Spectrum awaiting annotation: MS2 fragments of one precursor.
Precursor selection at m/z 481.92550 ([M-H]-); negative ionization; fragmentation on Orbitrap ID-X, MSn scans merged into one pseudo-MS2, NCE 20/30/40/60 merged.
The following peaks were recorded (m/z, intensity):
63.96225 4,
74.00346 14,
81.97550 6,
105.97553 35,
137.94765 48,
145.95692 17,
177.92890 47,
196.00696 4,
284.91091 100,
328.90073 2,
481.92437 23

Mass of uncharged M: 482.9340
Give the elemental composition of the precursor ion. C18H10Cl2N3O3S3-
Which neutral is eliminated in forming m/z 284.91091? C8H7NO3S
Formula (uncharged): C18H11Cl2N3O3S3
Present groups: amide; sulfone; nitrile; benzene ring; pyridine; thiophene; aryl chloride
Structural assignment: S(c1sc(C(=O)Nc2ccc(S(C)(=O)=O)cc2)cc1C#N)c1c(Cl)cncc1Cl
